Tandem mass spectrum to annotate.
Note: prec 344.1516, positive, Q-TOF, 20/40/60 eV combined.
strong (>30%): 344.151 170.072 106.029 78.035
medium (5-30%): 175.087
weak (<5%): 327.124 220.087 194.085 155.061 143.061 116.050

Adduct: [M+H]+
Formula: C20H17N5O
Smiles: N#Cc1cnc2ccccc2c1NC1CCN(C(=O)c2cccnc2)C1
